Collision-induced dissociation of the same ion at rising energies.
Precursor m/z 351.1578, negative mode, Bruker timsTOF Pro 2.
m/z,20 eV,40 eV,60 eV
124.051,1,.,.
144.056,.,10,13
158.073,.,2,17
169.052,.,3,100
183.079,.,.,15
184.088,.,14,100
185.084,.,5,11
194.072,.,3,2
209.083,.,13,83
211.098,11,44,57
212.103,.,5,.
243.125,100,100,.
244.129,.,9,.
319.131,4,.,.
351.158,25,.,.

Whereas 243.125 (C13H15N4O-) is the most intense fragment under gentle conditions, 169.052 (C9H5N4-) prevails under harsh ones.
{"adduct": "[M-H]-", "fragments": "243.125 C13H15N4O-, 211.098 C12H11N4-, 209.083 C12H9N4-, 185.084 C10H9N4-, 184.088 C11H10N3-, 169.052 C9H5N4-, 158.073 C9H8N3-, 144.056 C8H6N3-", "formula": "C18H20N6O2", "smiles": "COC1CC(c2nc(-c3cccnc3)c[nH]2)N(C(=O)Cc2ccn[nH]2)C1"}
